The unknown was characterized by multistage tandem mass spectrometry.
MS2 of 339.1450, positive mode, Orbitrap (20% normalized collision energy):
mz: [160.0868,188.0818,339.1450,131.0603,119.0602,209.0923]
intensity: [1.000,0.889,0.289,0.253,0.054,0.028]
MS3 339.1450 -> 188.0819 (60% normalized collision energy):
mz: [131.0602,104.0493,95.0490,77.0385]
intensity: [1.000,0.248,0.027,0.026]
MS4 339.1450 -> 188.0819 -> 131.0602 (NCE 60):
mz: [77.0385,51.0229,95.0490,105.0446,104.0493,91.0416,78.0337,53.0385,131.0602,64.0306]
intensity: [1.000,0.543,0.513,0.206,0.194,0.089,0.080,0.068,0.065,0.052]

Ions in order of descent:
C18H19N4O3+ -(C8H9NO2)-> C10H10N3O+ -(C2H3NO)-> C8H7N2+
ADDUCT	[M+H]+
FORMULA	C18H18N4O3
SMILES	COC(=O)c1ccccc1NC(=O)CNCn1cnc2ccccc21
NAME	methyl 2-({[(1H-benzimidazol-1-ylmethyl)amino]acetyl}amino)benzoate
